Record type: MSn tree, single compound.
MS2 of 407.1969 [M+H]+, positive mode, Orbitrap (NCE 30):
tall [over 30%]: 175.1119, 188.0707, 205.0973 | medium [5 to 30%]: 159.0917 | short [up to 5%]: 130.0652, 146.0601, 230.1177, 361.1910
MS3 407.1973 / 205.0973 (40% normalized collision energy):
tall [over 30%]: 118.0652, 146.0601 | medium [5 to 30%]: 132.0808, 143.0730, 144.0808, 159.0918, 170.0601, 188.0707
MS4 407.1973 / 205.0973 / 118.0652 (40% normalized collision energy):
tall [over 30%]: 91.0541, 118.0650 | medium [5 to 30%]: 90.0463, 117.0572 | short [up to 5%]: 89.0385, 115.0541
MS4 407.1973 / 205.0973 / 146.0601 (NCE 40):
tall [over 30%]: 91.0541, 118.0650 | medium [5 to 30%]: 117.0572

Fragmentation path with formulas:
C24H27N2O4+, minus C13H14O2 gives C11H13N2O2+, minus C3H5NO2 gives C8H8N+
C24H27N2O4+, minus C13H14O2 gives C11H13N2O2+, minus C2H5NO gives C9H8NO+
- Based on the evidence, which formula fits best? C24H26N2O4
- Can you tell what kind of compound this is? Organic acids and derivatives / Carboxylic acids and derivatives
- Structure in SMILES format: C(Cc1c[nH]c2ccccc12)(NC(=O)Cc1ccc2c(c1)CCC(C)(C)O2)C(=O)O
